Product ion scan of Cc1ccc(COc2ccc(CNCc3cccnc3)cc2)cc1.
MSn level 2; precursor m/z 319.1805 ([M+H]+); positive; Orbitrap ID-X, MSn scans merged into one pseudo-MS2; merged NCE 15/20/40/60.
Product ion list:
strong (>30%): 105.0697 [C8H9+]
medium (5-30%): 51.0229 53.0386 77.0385 [C6H5+] 79.0541 [C6H7+] 95.0490 [C6H7O+] 103.0541 [C8H7+] 211.1118 [C15H15O+]
weak (<5%): 65.0385 [C5H5+]
